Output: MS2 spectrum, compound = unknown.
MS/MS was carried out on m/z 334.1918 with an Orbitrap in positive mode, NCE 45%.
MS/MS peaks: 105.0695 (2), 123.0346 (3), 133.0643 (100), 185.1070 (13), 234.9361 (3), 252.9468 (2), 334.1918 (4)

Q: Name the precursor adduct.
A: [M+H]+
Q: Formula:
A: C21H23N3O
Q: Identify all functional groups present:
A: urea, benzene ring, indole
Q: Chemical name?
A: N-benzyl-1-ethyl-1,3,4,6-tetrahydro-5H-azepino[5,4,3-cd]indole-5-carboxamide
Q: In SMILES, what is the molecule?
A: CCn1cc2c3c(cccc31)CN(C(=O)NCc1ccccc1)CC2
